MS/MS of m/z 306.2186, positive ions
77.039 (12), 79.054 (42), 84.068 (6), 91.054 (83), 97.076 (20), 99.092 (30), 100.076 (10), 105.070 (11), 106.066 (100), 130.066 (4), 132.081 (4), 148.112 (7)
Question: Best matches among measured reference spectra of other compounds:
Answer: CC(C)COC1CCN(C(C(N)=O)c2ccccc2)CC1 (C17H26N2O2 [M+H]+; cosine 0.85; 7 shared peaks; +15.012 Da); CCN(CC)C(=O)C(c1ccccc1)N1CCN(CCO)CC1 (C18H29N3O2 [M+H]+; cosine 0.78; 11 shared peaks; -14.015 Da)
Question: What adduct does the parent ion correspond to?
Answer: [M+H]+
Question: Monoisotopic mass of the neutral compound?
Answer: 305.2103
Question: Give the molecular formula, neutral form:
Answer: C17H27N3O2
Question: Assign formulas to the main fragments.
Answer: 148.112 C10H14N+, 106.066 C7H8N+, 100.076 C5H10NO+, 99.092 C5H11N2+, 97.076 C5H9N2+, 91.054 C7H7+, 79.054 C6H7+, 77.039 C6H5+
Question: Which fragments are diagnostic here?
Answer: 91.054 = benzyl/tropylium; 77.039 = phenyl
Question: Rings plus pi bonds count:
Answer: 6
Question: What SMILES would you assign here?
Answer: CC(C)NC(=O)C(c1ccccc1)N1CCN(CCO)CC1
Question: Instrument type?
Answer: Bruker timsTOF Pro 2
Question: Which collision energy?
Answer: 60 eV
Question: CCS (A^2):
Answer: 176.4
